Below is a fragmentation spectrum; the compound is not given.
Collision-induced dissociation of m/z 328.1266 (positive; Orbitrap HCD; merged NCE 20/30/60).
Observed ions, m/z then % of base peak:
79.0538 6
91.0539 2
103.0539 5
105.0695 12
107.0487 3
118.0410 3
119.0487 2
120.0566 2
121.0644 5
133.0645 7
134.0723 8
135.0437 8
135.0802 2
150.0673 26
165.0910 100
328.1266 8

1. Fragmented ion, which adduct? [M+H]+
2. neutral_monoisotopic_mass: 327.1195
3. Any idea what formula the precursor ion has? C15H17F3N3O2+
4. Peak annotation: 165.0910 C10H13O2+, 135.0437 C8H7O2+, 133.0645 C9H9O+, 105.0695 C8H9+, 79.0538 C6H7+
5. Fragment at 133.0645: C9H9O+
6. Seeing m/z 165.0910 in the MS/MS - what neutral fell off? C5H4F3N3
7. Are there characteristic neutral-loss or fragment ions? 121.0644 = methoxybenzyl; 107.0487 = hydroxybenzyl
8. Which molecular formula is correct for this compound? C15H16F3N3O2
9. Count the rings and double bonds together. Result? 8
10. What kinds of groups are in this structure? methoxy; aniline nitrogen; benzene ring; pyrimidine; trifluoromethyl
11. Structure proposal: COc1ccc(CCNc2nccc(C(F)(F)F)n2)cc1OC
